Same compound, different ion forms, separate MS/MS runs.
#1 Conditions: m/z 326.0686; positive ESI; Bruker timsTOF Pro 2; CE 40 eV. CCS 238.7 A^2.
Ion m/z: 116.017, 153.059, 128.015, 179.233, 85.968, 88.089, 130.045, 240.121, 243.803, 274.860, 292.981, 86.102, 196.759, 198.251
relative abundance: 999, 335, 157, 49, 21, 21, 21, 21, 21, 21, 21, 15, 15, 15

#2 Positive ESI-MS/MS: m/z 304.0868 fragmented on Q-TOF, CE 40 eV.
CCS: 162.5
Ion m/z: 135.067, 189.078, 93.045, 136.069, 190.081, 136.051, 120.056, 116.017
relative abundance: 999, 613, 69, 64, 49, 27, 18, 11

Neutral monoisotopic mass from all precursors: 303.0794 from 326.0686 as [M+Na]+, 303.0795 from 304.0868 as [M+H]+.
1. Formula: C13H13N5O2S
2. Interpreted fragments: from the [M+Na]+ precursor, 128.015 C5H6NOS+, 116.017 C4H6NOS+
3. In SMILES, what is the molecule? Cc1cnc(-c2noc(CCn3c(C)csc3=O)n2)nc1
